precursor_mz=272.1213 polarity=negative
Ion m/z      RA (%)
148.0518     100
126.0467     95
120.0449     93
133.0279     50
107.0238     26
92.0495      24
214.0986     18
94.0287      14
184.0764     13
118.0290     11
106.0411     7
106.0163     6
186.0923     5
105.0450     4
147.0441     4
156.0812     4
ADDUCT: [M-H]-
NEUTRAL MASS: 273.1289
FORMULA: C12H17F2N3O2
PRECURSOR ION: C12H16F2N3O2-
GROUPS: amide, alcohol, pyrazole
SMILES: c1(NC(=O)CC2(O)CCCC2)c(C(F)F)n[nH]c1C
NAME: N-[3-(difluoromethyl)-5-methyl-1H-pyrazol-4-yl]-2-(1-hydroxycyclopentyl)acetamide
INSTRUMENT: Bruker timsTOF Pro 2
COLLISION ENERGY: 40 eV
CCS: 180.4
